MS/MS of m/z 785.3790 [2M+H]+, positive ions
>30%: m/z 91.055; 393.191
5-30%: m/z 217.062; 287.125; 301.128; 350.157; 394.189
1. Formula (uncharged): C22H24N4O3
2. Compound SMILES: CCn1c(=O)[nH]c2cc(C(=O)N3CCN(Cc4ccccc4)CC3)ccc2c1=O
3. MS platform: Bruker timsTOF Pro 2
4. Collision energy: 60 eV
5. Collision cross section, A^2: 289.8
